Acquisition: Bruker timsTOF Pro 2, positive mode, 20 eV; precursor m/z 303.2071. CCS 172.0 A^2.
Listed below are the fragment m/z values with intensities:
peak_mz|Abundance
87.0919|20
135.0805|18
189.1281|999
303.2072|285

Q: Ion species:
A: [M+H]+
Q: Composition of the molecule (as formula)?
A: C18H26N2O2
Q: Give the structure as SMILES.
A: COc1cc(C2(C(=O)N3CCC(N)C3)CCCC2)ccc1C
